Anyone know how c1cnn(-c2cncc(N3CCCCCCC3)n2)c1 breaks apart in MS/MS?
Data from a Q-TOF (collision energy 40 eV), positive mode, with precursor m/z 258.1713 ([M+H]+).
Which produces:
strong (>30%): 93.045 112.113 [C7H14N+] 120.056 [C6H6N3+] 147.067 [C7H7N4+] 174.079 [C8H8N5+] 258.172 [C14H20N5+]
medium (5-30%): 81.045 [C4H5N2+] 95.063 108.057 [C5H6N3+] 110.097 [C7H12N+] 122.072 [C6H8N3+] 134.070 136.112 162.079 [C7H8N5+] 163.124 190.134 [C11H16N3+]
CCS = 162.5
